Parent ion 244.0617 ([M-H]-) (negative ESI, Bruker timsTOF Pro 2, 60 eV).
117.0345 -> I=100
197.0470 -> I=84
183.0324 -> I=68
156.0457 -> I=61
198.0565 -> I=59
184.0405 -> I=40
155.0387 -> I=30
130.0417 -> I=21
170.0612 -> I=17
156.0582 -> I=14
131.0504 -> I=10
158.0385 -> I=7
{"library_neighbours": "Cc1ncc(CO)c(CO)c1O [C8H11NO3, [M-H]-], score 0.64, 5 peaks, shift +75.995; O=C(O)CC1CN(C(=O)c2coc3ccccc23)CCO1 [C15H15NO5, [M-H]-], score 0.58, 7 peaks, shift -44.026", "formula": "C13H11NO4", "smiles": "Cc1[nH]c(=O)c(C(=O)O)cc1-c1ccc(O)cc1"}
